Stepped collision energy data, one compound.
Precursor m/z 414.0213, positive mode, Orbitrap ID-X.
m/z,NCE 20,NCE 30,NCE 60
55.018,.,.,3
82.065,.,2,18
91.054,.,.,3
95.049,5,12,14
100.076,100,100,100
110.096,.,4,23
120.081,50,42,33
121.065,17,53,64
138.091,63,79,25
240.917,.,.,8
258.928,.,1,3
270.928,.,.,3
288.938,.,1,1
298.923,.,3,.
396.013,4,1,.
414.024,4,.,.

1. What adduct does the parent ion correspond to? [M+H]+
2. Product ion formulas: 138.091 C8H12NO+; 121.065 C8H9O+; 120.081 C8H10N+; 110.096 C7H12N+; 100.076 C5H10NO+; 95.049 C6H7O+; 82.065 C5H8N+
3. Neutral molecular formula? C16H17BrClN3O3
4. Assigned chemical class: Diazanaphthalenes / Benzodiazines
5. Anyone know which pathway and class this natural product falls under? Alkaloids / Anthranilic acid alkaloids / Quinazoline alkaloids
6. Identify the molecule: Halofuginone
7. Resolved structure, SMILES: O=C(CC1NCCCC1O)Cn1cnc2cc(Br)c(Cl)cc2c1=O
8. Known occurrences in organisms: Hydrangea febrifuga
